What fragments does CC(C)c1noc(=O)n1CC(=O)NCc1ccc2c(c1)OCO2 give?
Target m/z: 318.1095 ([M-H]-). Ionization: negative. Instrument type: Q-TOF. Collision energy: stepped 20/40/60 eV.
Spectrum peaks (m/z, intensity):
# mz;height
274.1204;1000
233.0574;528
83.0616;252
232.0726;209
127.0511;205
217.0619;170
207.0779;158
318.1095;144
Ion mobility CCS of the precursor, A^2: 173.7
